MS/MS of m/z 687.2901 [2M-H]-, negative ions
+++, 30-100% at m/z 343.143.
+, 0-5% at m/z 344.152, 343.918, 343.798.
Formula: C17H20N4O4
Rdbe: 10
Instrument: Bruker timsTOF Pro 2
Collision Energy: 20 eV
Ccs: 258.6
